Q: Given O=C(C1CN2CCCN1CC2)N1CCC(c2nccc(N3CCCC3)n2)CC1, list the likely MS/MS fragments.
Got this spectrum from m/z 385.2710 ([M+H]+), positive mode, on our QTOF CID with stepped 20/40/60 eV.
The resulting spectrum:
70.066	31 C4H8N+
82.065	489 C5H8N+
96.081	31 C6H10N+
125.108	815 C7H13N2+
153.103	31 C8H13N2O+
216.149	35 C13H18N3+
231.160	25 C13H19N4+
233.176	109 C13H21N4+
245.176	60 C14H21N4+
316.212	48 C17H26N5O+
385.271	1000 C21H33N6O+
Ion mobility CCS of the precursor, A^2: 200.4
